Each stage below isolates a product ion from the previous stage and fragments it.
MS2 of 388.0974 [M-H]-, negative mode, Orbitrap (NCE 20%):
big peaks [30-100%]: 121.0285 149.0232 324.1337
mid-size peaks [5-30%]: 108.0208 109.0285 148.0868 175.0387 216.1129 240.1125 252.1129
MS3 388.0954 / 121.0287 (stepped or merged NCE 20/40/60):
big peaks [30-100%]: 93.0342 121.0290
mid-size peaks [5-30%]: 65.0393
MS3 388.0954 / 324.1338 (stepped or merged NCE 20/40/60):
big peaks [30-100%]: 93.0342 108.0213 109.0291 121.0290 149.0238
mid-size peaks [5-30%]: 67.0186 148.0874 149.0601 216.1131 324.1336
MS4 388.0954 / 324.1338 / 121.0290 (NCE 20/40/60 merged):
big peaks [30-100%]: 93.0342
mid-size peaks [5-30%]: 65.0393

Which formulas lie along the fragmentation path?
C18H18N3O5S-, minus C11H13N3O3S gives C7H5O2-
C18H18N3O5S-, minus O2S gives C18H18N3O3-, minus C11H13N3O gives C7H5O2-
- Assigned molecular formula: C18H19N3O5S
- Structure, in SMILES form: CC1Oc2ccccc2OC1C(=O)Nc1ccc2c(c1)N(C)S(=O)(=O)N2C
